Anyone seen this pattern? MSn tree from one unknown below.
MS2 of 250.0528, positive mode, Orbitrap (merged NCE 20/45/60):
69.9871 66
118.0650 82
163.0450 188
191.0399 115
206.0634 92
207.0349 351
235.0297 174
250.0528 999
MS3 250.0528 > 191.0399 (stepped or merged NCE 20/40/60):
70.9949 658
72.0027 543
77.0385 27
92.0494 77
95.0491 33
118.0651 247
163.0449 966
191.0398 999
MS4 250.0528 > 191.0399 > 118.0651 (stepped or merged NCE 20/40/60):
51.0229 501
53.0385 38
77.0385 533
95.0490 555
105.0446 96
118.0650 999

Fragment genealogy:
C12H12NO3S+ -(C2H3O2)-> C10H9NOS+
1. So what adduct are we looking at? [M+H]+
2. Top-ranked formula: C12H11NO3S
3. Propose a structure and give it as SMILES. COc1ccc(-c2nc(C)c(C(=O)O)s2)cc1
